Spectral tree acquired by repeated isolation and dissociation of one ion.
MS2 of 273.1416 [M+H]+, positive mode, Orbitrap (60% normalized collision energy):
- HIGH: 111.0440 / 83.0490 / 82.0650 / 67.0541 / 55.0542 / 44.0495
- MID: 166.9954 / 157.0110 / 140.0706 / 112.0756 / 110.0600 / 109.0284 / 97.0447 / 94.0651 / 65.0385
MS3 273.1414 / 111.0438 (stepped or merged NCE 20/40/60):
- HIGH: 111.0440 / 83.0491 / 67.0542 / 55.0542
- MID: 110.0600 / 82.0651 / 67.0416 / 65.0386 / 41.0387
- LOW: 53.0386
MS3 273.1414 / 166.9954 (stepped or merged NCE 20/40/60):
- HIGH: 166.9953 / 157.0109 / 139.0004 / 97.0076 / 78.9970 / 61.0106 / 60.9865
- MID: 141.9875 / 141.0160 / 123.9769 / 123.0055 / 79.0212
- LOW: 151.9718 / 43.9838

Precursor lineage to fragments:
C13H19F2N2O2+, minus C7H12F2N2 gives C6H7O2+
{"formula": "C13H18F2N2O2", "smiles": "O=C(NC1CC2(C1)CC2(F)F)C12CNCC1COC2"}
